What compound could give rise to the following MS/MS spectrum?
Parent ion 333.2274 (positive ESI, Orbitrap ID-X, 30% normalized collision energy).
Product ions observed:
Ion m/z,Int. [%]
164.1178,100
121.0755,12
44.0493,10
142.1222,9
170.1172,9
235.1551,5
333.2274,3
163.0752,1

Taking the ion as [M+H]+, the neutral mass is 333.2274 - 1.0073 = 332.2201 Da.
For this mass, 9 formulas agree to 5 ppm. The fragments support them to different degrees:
C13H29ClN8 -0.7 ppm, 11%
C11H25FN10O +1.3 ppm, 93%
C18H28N4O2 -3.3 ppm, 100%
C16H27F3N4 +4.0 ppm, 84%
C14H24N10 +4.8 ppm, 84%
Fragment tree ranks C18H28N4O2 first (-3.3 ppm, RDBE 7).
Given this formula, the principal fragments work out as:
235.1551 C12H19N4O+, loss of C6H10O
170.1172 C9H16NO2+, loss of C9H13N3
164.1178 C9H14N3+, loss of C9H15NO2
142.1222 C8H16NO+, loss of C10H13N3O
121.0755 C7H9N2+, loss of C11H20N2O2
44.0493 C2H6N+, loss of C16H23N3O2
Give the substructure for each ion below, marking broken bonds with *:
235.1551 *NC(C)C(=O)N1CCN(c2ccccn2)CC1
170.1172 *C(=O)C(C)NC(=O)CC(C)(C)C
164.1178 *N1CCN(c2ccccn2)CC1
142.1222 *C(C)NC(=O)CC(C)(C)C
Answer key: 3,3-DIMETHYL-N-{1-OXO-1-[4-(PYRIDIN-2-YL)PIPERAZIN-1-YL]PROPAN-2-YL}BUTANAMIDE (C18H28N4O2); SMILES CC(NC(=O)CC(C)(C)C)C(=O)N1CCN(c2ccccn2)CC1
